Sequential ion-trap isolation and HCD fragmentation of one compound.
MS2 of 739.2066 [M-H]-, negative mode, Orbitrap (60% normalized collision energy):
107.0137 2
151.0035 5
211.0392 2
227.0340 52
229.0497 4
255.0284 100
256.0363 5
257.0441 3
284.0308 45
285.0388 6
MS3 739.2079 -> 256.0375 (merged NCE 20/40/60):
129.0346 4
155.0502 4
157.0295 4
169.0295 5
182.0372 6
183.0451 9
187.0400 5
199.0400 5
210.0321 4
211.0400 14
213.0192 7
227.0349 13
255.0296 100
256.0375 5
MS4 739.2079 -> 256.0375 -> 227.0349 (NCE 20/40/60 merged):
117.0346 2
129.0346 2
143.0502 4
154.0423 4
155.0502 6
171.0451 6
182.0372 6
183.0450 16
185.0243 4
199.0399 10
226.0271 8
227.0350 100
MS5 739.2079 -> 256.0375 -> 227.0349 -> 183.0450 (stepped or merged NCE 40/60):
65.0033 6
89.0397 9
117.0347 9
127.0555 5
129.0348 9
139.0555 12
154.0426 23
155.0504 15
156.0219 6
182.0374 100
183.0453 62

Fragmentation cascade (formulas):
C33H39O19- -(C19H31O14)-> C14H8O5- -(CHO)-> C13H7O4- -(CO2)-> C12H7O2-
- Which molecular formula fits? C33H40O19
- Which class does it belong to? Flavonoid glycosides
- Structure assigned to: Clitorin
- Give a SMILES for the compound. CC1OC(OCC2OC(Oc3c(-c4ccc(O)cc4)oc4cc(O)cc(O)c4c3=O)C(OC3OC(C)C(O)C(O)C3O)C(O)C2O)C(O)C(O)C1O
- Reported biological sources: Lysimachia nummularia, Lysimachia fortunei and 12 more
